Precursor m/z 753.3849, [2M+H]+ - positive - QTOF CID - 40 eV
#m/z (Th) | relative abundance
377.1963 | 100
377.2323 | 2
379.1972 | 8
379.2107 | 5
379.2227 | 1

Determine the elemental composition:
C22H24N4O2
Which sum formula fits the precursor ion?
C44H49N8O4+
Write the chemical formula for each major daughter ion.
377.1963 C22H25N4O2+
